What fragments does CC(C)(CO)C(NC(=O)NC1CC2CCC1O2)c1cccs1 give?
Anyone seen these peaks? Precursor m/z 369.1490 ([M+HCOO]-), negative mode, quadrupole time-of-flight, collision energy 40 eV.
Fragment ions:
# Tall (30-100%)
209.130	154.069
# Medium (5-30%)
323.143	210.059	184.080	180.049	100.077	82.998
# Short (0-5%)
275.122
Ion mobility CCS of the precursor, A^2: 186.8
